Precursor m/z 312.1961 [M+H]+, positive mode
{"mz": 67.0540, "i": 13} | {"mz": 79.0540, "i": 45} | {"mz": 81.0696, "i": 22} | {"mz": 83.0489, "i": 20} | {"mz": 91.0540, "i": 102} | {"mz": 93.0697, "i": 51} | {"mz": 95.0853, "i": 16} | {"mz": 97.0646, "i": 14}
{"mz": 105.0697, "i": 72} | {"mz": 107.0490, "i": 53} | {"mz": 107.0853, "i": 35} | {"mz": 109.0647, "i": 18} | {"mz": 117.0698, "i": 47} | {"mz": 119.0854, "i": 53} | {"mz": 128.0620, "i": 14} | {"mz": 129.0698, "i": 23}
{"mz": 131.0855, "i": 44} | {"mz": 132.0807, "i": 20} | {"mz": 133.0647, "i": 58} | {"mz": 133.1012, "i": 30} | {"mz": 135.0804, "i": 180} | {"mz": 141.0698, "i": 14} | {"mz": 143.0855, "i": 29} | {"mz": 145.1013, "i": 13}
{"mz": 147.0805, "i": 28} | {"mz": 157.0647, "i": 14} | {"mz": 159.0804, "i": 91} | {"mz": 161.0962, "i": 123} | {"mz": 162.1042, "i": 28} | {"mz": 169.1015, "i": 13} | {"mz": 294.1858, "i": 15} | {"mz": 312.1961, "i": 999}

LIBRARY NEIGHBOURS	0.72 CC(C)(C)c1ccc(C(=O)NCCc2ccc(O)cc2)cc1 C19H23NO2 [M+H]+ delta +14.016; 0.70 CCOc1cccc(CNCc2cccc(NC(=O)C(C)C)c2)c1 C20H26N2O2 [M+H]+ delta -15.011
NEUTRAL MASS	311.1885
CANDIDATE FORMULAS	C11H27FN5O2P (+0.6 ppm), C20H25NO2 (+0.9 ppm), C15H28F3NS (-2.0 ppm), C12H29N3O4S (+3.0 ppm); 11 CHNOPSFCl formulas within 5 ppm
FORMULA	C20H25NO2
PRECURSOR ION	C20H26NO2+
CLASS	Steroids and steroid derivatives / Oxosteroids
GROUPS	ketone; alcohol; nitrile; steroid-type tetracycle
NAME	Dienogest
SMILES	CC12CCC3=C4CCC(=O)C=C4CCC3C1CCC2(O)CC#N
INSTRUMENT	Orbitrap ID-X
COLLISION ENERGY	merged NCE 15/20/60
